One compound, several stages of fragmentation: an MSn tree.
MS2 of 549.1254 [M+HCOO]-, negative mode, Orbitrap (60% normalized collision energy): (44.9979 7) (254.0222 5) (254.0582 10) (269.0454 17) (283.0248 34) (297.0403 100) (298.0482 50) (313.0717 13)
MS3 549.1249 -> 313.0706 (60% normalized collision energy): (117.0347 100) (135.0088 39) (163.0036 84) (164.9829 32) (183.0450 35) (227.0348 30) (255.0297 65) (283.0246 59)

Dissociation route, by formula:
C25H25O14- -(C8H12O8)-> C17H13O6-
Q: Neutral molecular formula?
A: C24H24O12
Q: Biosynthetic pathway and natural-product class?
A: Shikimates and Phenylpropanoids; Flavonoids; Flavones
Q: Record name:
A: Comanthosid A
Q: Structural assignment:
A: COC(=O)C1OC(Oc2cc3oc(-c4ccc(OC)cc4)cc(=O)c3c(O)c2OC)C(O)C(O)C1O
